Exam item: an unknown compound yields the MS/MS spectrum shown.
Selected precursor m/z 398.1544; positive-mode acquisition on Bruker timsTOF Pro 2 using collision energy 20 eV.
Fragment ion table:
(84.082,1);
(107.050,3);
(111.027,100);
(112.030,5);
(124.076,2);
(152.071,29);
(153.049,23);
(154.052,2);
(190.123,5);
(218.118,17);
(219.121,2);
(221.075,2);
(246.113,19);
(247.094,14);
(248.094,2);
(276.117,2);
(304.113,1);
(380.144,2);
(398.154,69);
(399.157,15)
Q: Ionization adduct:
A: [M+H]+
Q: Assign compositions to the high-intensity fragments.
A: 247.094 C12H13N3O3+; 218.118 C13H16NO2+; 153.049 C7H9N2S+; 152.071 C8H10NO2+; 111.027 C6H7S+
Q: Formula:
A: C21H23N3O3S
Q: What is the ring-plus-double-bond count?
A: 12
Q: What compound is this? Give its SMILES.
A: Cc1ccc(Cc2noc(C3CCCN(C(=O)COc4ccccc4)C3)n2)s1
Q: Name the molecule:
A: 1-(3-{3-[(5-methylthiophen-2-yl)methyl]-1,2,4-oxadiazol-5-yl}piperidin-1-yl)-2-phenoxyethan-1-one
